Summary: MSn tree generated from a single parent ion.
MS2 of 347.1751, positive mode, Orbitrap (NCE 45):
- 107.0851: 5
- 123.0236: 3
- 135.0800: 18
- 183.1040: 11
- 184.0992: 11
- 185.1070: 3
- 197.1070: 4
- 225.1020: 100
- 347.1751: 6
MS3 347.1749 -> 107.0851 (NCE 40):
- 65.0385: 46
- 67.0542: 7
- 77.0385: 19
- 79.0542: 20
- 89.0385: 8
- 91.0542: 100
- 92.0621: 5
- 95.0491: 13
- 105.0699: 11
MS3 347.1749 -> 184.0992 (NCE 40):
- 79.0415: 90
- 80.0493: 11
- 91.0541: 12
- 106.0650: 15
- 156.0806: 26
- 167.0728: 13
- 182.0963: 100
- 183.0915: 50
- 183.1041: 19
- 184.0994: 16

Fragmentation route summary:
C22H23N2O2+ -(C14H12N2O2)-> C8H11+
C22H23N2O2+ -(C10H11O2)-> C12H12N2+
Q: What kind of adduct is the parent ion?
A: [M+H]+
Q: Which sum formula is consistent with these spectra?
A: C22H22N2O2
Q: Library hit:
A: 2-(3,4-dimethylphenoxy)-N-[4-(pyridin-4-ylmethyl)phenyl]acetamide
Q: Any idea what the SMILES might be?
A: c1cc(NC(=O)COc2ccc(C)c(C)c2)ccc1Cc1ccncc1
